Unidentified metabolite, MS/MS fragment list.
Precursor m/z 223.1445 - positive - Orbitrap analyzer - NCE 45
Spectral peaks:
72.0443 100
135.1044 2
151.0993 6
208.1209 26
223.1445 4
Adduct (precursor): [M]+. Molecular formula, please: C12H19N2O2+. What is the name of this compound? Neostigmine. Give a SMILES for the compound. C[N+](C)(C)c1cccc(OC(=O)N(C)C)c1.
